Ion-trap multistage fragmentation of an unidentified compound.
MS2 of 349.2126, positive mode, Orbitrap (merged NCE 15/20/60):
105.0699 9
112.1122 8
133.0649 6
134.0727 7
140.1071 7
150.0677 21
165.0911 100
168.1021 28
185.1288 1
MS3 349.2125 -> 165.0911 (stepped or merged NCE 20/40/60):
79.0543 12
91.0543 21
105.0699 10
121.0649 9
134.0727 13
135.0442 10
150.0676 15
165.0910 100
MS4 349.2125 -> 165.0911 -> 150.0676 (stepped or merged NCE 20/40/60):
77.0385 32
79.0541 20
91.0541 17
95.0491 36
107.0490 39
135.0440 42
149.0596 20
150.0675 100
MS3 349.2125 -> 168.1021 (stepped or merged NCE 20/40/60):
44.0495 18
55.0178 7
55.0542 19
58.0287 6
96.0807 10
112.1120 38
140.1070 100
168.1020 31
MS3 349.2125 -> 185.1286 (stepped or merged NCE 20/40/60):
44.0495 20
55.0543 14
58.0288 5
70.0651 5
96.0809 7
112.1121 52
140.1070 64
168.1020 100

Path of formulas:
C19H29N2O4+ -(C9H16N2O2)-> C10H13O2+ -(CH3)-> C9H10O2+
C19H29N2O4+ -(C10H15NO2)-> C9H14NO2+
C19H29N2O4+ -(C10H12O2)-> C9H17N2O2+
{"adduct": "[M+H]+", "formula": "C19H28N2O4", "smiles": "COc1ccc(C(C)NC(=O)CN2CCCCCCC2=O)cc1OC"}
